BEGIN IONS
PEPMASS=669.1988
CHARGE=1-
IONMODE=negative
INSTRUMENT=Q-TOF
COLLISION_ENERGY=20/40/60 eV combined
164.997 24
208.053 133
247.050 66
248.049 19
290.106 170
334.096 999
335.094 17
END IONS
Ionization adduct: [2M-H]-
Uncharged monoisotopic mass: 335.1037
Which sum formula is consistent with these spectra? C16H18ClN3O3
Parent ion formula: C32H35Cl2N6O6-
Formula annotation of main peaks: 334.096 C16H17ClN3O3-; 290.106 C15H17ClN3O-; 208.053 C11H11ClNO-
Can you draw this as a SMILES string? CC(C)N(Cc1cccc(Cl)c1)C(=O)Cn1cc(C(=O)O)cn1
